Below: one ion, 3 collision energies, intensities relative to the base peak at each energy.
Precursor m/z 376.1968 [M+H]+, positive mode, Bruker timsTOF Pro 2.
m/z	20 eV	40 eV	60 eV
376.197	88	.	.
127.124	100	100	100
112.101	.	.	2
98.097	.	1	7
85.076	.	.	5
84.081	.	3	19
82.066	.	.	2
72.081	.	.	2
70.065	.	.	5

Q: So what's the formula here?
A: C16H24F3N5O2
Q: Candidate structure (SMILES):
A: Cc1noc(C2(C(F)(F)F)CCN(C(=O)C(C)(C)N3CCNCC3)C2)n1
